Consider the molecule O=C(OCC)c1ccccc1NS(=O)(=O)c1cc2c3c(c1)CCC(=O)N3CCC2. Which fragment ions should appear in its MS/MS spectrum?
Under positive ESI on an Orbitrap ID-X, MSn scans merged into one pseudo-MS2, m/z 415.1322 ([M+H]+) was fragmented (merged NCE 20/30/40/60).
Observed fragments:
**HIGH (>30%)** 144.081 / 174.091 / 186.091 / 202.086 / 250.053
**MID (5-30%)** 65.038 / 91.054 / 92.049 / 115.054 / 120.044 / 130.065 / 131.073 / 142.065 / 143.073 / 146.096 / 158.096 / 187.099 / 204.102 / 305.128 / 369.090
